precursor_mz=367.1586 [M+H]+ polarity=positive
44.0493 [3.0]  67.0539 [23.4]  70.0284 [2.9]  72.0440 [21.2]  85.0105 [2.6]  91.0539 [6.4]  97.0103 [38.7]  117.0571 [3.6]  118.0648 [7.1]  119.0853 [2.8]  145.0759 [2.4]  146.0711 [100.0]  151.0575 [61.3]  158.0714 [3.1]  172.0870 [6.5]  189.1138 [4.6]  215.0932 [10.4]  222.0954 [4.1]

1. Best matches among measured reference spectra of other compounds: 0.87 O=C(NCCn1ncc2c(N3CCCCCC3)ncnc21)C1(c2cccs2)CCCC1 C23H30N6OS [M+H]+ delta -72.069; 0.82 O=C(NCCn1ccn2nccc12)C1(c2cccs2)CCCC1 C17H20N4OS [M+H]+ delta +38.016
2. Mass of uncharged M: 366.1514
3. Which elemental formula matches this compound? C20H22N4OS
4. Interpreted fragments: 151.0575 C9H11S+, 146.0711 C8H8N3+, 97.0103 C5H5S+, 72.0440 C3H6NO+, 67.0539 C5H7+
5. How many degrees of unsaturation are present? 12
6. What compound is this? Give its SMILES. O=C(NCCn1cc(-c2cccnc2)cn1)C1(c2cccs2)CCCC1
7. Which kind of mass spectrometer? Orbitrap ID-X
8. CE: NCE 60%
